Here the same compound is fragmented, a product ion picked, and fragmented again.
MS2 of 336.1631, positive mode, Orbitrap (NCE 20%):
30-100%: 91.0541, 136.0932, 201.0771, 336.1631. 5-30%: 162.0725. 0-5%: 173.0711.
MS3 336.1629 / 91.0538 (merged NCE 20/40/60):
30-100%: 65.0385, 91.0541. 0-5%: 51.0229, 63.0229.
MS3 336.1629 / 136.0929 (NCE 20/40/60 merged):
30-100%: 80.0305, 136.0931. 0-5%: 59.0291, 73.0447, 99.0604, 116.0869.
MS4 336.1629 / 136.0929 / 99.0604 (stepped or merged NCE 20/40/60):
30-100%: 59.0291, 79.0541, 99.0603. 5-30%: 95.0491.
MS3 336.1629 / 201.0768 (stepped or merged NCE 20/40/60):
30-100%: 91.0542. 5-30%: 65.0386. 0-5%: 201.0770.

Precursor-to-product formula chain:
C16H20F2N5O+, minus C9H13F2N5O gives C7H7+
C16H20F2N5O+, minus C10H8N4O gives C6H12F2N+, minus FH4N gives C6H8F+
C16H20F2N5O+, minus C6H11F2N gives C10H9N4O+
Adduct	[M+H]+
Formula	C16H19F2N5O
Smiles	c1(Cn2cc(NC(=O)N3CCCCC3C(F)F)nn2)ccccc1
